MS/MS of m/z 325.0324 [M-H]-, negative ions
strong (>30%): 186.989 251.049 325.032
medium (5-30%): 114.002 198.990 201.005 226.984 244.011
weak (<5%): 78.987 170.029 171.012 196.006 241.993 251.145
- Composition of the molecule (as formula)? C13H14N2O4S2
- Give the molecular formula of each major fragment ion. 244.011 C9H10NO3S2-, 226.984 C9H7O3S2-, 201.005 C8H9O2S2-, 198.990 C8H7O2S2-, 186.989 C7H7O2S2-
- Identify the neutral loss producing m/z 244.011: C4H3NO
- Propose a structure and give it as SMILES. Cc1cc(NC(=O)CSc2ccc(S(C)(=O)=O)cc2)on1
- Instrument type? Bruker timsTOF Pro 2
- Energy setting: 20 eV
- CCS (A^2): 171.3
